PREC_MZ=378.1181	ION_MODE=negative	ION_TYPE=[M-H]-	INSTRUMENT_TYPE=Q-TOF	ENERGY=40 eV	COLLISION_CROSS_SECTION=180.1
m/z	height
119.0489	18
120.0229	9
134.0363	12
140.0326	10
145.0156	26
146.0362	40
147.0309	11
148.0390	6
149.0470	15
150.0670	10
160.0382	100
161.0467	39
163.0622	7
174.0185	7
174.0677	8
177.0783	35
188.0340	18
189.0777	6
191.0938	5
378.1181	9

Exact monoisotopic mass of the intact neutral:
379.1256
Formula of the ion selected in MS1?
C17H15F3N5O2-
Propose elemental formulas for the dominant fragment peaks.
177.0783 C8H9N4O-, 161.0467 C7H5N4O-, 160.0382 C7H5F3N-, 146.0362 C7H4N3O-, 145.0156 C6HN4O-
Anyone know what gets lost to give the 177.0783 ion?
C9H6F3NO
Deduce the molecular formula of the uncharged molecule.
C17H16F3N5O2
Note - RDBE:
11
Which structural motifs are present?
amide; aniline nitrogen; benzene ring; pyrimidine; trifluoromethyl
Compound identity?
2-[ethyl({3-methyl-[1,2]oxazolo[5,4-d]pyrimidin-4-yl})amino]-N-[2-(trifluoromethyl)phenyl]acetamide
Annotation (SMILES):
CCN(CC(=O)Nc1ccccc1C(F)(F)F)c1ncnc2onc(C)c12
